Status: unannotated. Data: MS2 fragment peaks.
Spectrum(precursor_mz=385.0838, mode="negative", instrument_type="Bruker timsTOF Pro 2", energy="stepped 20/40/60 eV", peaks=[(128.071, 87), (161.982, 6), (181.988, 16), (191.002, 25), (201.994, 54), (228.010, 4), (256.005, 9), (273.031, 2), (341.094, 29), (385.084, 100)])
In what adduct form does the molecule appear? [M-H]-. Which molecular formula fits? C17H17F3N2O3S. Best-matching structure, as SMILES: O=C(CCc1nc2cc(C(F)(F)F)ccc2s1)N1CCCC(C(=O)O)C1.
